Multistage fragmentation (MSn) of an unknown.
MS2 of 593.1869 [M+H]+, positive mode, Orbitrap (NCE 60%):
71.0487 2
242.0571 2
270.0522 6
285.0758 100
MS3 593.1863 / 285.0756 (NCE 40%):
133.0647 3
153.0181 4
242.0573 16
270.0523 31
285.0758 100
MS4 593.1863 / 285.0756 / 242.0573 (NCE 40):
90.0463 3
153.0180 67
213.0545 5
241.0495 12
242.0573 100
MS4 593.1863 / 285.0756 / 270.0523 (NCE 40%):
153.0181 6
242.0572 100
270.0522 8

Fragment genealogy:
C28H33O14+, minus C12H20O9 gives C16H13O5+, minus C2H3O gives C14H10O4+
C28H33O14+, minus C12H20O9 gives C16H13O5+, minus CH3 gives C15H10O5+
1. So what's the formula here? C28H32O14
2. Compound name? Linarin
3. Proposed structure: c1(OC2OC(COC3OC(C)C(O)C(O)C3O)C(O)C(O)C2O)cc(O)c2c(=O)cc(-c3ccc(OC)cc3)oc2c1
